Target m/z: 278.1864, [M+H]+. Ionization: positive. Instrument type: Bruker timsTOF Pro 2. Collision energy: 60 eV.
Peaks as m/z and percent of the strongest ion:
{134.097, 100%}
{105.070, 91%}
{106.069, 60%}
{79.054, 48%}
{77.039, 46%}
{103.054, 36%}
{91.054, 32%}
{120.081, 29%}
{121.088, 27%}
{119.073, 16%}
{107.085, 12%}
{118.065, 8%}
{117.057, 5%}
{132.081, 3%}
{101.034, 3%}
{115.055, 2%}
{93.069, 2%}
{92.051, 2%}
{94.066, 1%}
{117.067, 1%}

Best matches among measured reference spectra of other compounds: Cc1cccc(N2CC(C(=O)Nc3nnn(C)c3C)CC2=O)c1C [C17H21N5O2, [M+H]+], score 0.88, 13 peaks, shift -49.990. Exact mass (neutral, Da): 277.1790. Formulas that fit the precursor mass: C15H23N3O2 (+0.3 ppm), C8H23N9S (-2.1 ppm), C12H24FN3O3 (-3.8 ppm); 8 CHNOPSFCl formulas within 10 ppm. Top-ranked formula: C15H23N3O2. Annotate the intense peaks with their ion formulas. 134.097 C9H12N+; 105.070 C8H9+; 77.039 C6H5+. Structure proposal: Cc1ccc(NCC(=O)NC(=O)NCC(C)C)c(C)c1.
